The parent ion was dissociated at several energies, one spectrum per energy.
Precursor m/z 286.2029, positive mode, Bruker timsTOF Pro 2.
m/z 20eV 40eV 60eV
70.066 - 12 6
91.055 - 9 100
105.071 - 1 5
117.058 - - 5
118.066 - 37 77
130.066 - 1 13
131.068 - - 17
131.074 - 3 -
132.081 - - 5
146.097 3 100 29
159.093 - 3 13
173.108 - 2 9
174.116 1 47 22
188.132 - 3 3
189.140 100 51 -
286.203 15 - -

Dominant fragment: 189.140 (C12H17N2+) at low energy, 91.055 (C7H7+) at high energy.
What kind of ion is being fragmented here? [M+H]+. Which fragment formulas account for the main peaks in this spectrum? 189.140 C12H17N2+; 174.116 C11H14N2+; 159.093 C10H11N2+; 146.097 C10H12N+; 130.066 C9H8N+; 118.066 C8H8N+; 91.055 C7H7+; 70.066 C4H8N+. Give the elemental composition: C16H23N5. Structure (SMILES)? n1nc(CN2CCN(c3cccc(C)c3)CC2)n(C)c1C.
